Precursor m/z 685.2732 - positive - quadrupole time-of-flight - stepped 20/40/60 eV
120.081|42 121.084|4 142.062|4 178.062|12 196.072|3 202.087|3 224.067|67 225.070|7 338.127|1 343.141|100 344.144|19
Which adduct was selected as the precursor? [2M+H]+
Which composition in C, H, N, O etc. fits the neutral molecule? C17H18N4O4
SMILES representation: Cc1ccc(N2CC(C(=O)Nc3ccn(CC(=O)O)n3)CC2=O)cc1
